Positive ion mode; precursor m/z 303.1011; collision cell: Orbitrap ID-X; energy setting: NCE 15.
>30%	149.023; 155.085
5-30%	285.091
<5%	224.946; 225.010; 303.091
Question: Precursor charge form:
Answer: [M+H]+
Question: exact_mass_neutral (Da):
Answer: 302.0943
Question: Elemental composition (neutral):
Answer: C20H14O3
Question: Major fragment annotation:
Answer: 285.091 C20H13O2+, 155.085 C12H11+, 149.023 C8H5O3+
Question: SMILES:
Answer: O=C(O)c1ccccc1C(=O)c1ccc2c3c(cccc13)CC2
